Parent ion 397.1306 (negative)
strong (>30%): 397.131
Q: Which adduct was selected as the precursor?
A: [M-H]-
Q: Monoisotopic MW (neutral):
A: 398.1379
Q: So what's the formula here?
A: C23H18N4O3
Q: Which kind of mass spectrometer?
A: Orbitrap ID-X
Q: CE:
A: NCE 20%
